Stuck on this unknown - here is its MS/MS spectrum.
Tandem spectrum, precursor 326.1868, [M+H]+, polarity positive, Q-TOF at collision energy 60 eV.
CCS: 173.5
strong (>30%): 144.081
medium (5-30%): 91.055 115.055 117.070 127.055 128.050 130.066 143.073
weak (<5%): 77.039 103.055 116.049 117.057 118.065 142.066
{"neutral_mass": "325.1790", "diagnostic_ions": "77.039 = phenyl", "formula": "C19H23N3O2", "smiles": "Cc1cc2ccccc2n1CC(=O)N1CCN(C(=O)C2CC2)CC1"}
